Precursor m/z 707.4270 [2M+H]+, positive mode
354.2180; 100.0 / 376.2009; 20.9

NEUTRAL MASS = 353.2103
FORMULA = C21H27N3O2
PRECURSOR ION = C42H55N6O4+
INSTRUMENT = Bruker timsTOF Pro 2
COLLISION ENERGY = 20 eV
CCS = 276.4
